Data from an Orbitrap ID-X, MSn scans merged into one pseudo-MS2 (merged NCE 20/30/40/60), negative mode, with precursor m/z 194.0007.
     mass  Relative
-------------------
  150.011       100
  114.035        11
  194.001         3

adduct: [M-H]-
neutral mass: 195.0087
formula: C9H6ClNO2
precursor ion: C9H5ClNO2-
fragments: 150.011 C8H5ClN-, 114.035 C8H4N-
neutral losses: CO2 (carbon dioxide) to 150.011
class: Indoles and derivatives
smiles: O=C(O)c1cc2cc(Cl)ccc2[nH]1
name: 5-Chloroindole-2-carboxylic acid
